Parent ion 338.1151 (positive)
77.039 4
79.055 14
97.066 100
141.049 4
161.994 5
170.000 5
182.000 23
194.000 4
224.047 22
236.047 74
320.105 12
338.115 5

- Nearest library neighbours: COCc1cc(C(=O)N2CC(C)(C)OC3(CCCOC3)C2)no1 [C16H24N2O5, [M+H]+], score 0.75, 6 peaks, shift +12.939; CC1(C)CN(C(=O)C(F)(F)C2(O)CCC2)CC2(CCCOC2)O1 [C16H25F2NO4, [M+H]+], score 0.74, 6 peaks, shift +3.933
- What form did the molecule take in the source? [M+H]+
- Formulas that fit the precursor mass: C9H22Cl2FN5O3 (-1.6 ppm), C13H18F3N3O2S (+1.9 ppm), C12H20ClF4NO3 (+3.1 ppm), C18H21ClFNS (+3.3 ppm), C8H16F5N7S (-8.8 ppm); 69 CHNOPSFCl formulas within 10 ppm
- MolecularFormula: C13H18F3N3O2S
- Which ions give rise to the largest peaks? 320.105 C13H17F3N3OS+, 236.047 C8H9F3N3S+, 224.047 C7H9F3N3S+, 182.000 C4H3F3N3S+, 170.000 C3H3F3N3S+, 161.994 C4H2F2N3S+, 97.066 C6H9O+, 77.039 C6H5+
- What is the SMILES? CC1(C)CN(c2nc(C(F)(F)F)ns2)CC2(CCCOC2)O1
- Instrument: Bruker timsTOF Pro 2
- Collision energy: 40 eV
- Collision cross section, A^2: 164.2
